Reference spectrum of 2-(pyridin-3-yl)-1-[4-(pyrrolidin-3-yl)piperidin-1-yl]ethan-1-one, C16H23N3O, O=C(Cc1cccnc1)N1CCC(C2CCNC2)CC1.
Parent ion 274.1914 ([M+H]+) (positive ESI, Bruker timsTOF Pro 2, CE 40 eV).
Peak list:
138.129:999 155.155:828 120.045:699 92.050:464 93.058:80 126.128:62 94.065:59 109.103:52 153.139:50 82.066:46 70.065:35
CCS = 160.0
